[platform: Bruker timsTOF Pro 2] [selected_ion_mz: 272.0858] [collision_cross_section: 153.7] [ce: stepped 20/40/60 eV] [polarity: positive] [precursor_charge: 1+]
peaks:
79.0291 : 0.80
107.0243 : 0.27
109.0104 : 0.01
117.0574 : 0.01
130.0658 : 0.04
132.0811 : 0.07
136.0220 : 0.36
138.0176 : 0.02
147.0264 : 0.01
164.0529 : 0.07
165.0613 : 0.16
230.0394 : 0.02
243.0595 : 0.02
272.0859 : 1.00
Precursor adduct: [M+H]+
What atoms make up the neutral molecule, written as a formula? C14H13N3OS
Assigned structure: O=C(c1cnccn1)N1CCCSc2ccccc21
